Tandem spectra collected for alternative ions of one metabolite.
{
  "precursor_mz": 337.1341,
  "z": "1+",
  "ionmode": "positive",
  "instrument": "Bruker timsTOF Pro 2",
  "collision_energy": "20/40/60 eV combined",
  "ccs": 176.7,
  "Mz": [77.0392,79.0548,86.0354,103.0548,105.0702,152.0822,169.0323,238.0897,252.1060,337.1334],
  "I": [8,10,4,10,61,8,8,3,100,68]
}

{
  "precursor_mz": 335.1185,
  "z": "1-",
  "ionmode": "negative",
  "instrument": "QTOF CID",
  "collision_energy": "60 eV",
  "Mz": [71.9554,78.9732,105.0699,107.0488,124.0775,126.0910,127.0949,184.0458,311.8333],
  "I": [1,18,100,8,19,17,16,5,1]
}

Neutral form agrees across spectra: 336.1268 from 337.1341 as [M+H]+, 336.1258 from 335.1185 as [M-H]-.
FORMULA	C15H20N4O3S
FRAGMENTS	from the [M-H]- precursor, 184.0458 C8H10NO2S-; 105.0699 C8H9-; 78.9732 HNO2S-
SMILES	CCc1ccccc1S(=O)(=O)N1CCCCC1c1nc(=O)[nH][nH]1
